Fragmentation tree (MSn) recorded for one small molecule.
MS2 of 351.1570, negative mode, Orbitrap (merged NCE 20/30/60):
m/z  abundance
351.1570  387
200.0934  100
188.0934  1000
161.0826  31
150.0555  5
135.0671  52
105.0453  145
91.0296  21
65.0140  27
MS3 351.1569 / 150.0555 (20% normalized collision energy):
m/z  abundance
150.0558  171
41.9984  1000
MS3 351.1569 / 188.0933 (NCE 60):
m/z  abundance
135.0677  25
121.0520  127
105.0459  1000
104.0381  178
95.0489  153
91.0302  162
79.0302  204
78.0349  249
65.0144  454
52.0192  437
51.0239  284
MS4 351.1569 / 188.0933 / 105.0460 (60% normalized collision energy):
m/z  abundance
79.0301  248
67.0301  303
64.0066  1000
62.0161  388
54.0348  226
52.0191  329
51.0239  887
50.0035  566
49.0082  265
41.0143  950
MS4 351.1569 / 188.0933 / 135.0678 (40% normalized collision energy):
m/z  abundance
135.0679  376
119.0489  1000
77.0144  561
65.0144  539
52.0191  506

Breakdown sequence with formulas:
C18H19N6O2-, minus C10H11N5 gives C8H8NO2-
C18H19N6O2-, minus C9H9NO2 gives C9H10N5-, minus C3H5N3 gives C6H5N2-
C18H19N6O2-, minus C9H9NO2 gives C9H10N5-, minus C3H3N gives C6H7N4-
1. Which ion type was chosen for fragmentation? [M-H]-
2. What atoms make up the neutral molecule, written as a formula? C18H20N6O2
3. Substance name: 3-ethyl-5-[5-(4-methoxybenzoyl)-2H,4H,5H,6H,7H-pyrazolo[4,3-c]pyridin-7-yl]-4H-1,2,4-triazole
4. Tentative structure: CCc1nc(C2CN(C(=O)c3ccc(OC)cc3)Cc3cn[nH]c32)n[nH]1
